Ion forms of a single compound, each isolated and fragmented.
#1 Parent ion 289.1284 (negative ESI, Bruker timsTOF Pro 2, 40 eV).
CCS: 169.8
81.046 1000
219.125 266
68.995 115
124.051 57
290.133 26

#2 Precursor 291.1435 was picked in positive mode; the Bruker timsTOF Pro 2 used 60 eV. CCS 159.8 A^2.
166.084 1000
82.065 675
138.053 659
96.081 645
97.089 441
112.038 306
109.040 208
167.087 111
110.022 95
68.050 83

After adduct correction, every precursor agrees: 290.1357 from 289.1284 as [M-H]-; 290.1362 from 291.1435 as [M+H]+.
1. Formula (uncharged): C12H17F3N4O
2. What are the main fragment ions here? from the [M+H]+ precursor, 166.084 C7H11F3N+; 138.053 C5H7F3N+; 97.089 C6H11N+; 96.081 C6H10N+; 82.065 C5H8N+
3. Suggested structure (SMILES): Cc1cc(C(=O)NC2CCC(C(F)(F)F)N(C)C2)[nH]n1
